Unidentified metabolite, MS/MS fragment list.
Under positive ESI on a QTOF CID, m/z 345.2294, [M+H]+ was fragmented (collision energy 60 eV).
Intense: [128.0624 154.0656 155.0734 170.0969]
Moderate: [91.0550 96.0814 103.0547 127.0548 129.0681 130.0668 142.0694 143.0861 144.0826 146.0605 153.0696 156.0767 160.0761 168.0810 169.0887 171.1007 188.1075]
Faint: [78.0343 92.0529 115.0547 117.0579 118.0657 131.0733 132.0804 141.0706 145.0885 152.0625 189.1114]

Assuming [M+H]+, what neutral mass results? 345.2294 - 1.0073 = 344.2221 Da.
Exam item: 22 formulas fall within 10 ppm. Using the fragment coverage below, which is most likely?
C10H30FN8O2P +2.3 ppm, 49%
C19H28N4O2 +2.6 ppm, 93%
C9H26F2N10O2 +3.8 ppm, 50%
C24H28N2 -9.1 ppm, 81%
C24H28N2 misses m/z 188.1075; C19H28N4O2 gets it as C12H14NO+.
Formula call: C19H28N4O2 | +2.6 ppm | RDBE 8
Interpretation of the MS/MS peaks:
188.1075 C12H14NO+, loss of C7H15N3O
170.0969 C12H12N+, loss of C7H17N3O2
168.0810 C12H10N+, loss of C7H19N3O2
155.0734 C11H9N+, loss of C8H20N3O2
154.0656 C11H8N+, loss of C8H21N3O2
146.0605 C9H8NO+, loss of C10H21N3O
144.0826 C10H10N+, loss of C9H19N3O2
143.0861 C11H11+, loss of C8H18N4O2
128.0624 C10H8+, loss of C9H21N4O2
Which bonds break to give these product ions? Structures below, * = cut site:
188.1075 *C(=O)c1cc(C)ccc1N1CCCC1
144.0826 *c1ccc(N2CCCC2)c(*)c1
We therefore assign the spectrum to Cc1ccc(N2CCCC2)c(C(=O)NC2CCCN(CC(N)=O)C2)c1, a compound of formula C19H28N4O2.
